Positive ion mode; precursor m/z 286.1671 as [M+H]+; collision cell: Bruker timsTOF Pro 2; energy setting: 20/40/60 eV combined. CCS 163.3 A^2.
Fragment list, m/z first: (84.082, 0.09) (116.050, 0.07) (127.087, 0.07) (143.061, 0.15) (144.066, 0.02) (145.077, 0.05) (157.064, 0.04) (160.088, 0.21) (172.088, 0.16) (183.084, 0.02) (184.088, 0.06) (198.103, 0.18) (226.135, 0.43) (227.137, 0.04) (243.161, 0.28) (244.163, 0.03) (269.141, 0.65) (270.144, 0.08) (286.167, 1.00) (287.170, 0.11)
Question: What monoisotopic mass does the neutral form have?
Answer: 285.1590
Question: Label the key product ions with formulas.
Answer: 269.141 C15H17N4O+, 243.161 C14H19N4+, 226.135 C14H16N3+, 198.103 C12H12N3+, 172.088 C10H10N3+, 160.088 C9H10N3+, 143.061 C9H7N2+, 84.082 C5H10N+
Question: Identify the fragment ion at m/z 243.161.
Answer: C14H19N4+
Question: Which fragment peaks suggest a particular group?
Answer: 84.082 = tetrahydropyridinium (piperidine type)
Question: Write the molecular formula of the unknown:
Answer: C15H19N5O
Question: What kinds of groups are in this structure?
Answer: aniline nitrogen; urea; benzene ring; piperidine; pyrimidine
Question: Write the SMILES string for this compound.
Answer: c1ccc(C)c2ncnc(NC3CCCN(C(N)=O)C3)c12
